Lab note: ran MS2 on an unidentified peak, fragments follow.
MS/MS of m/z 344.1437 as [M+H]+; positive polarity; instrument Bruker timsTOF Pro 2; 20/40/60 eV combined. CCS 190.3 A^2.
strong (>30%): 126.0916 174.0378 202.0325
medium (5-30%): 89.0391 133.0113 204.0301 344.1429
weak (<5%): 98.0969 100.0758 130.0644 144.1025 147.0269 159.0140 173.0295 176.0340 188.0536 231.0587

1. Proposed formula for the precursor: C18H22N3O2S+
2. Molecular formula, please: C18H21N3O2S
3. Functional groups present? amide, tertiary amine, benzene ring, morpholine, thiazole
4. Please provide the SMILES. Cc1nc(-c2ccc(C(=O)N3CC(N4CCOCC4)C3)cc2)cs1
